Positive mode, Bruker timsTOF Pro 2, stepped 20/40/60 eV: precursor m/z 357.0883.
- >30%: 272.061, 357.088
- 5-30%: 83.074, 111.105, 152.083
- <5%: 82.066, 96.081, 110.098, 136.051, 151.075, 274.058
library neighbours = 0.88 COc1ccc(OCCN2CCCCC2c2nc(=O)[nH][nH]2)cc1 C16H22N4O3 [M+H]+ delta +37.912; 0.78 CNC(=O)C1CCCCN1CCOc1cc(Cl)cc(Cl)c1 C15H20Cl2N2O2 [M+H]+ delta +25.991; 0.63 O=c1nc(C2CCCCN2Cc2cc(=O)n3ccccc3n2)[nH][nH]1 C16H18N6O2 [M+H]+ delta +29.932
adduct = [M+H]+
formula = C15H18Cl2N4O2
smiles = O=c1nc(C2CCCCN2CCOc2ccc(Cl)cc2Cl)[nH][nH]1
name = 5-{1-[2-(2,4-dichlorophenoxy)ethyl]piperidin-2-yl}-2,3-dihydro-1H-1,2,4-triazol-3-one
